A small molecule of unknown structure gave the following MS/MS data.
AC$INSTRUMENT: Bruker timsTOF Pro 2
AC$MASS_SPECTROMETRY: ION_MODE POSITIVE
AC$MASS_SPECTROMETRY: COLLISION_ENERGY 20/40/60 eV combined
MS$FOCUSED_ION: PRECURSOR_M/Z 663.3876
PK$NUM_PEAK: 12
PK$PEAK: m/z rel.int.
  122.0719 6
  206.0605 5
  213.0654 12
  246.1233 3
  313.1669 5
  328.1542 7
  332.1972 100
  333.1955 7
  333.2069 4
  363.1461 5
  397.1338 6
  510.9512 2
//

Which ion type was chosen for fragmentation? [2M+H]+. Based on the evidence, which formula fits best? C18H25N3O3. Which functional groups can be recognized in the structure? lactam, methoxy, urea, benzene ring. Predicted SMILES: COc1ccc(C2(CNC(=O)NC3CC(=O)N(C)C3)CCC2)cc1.
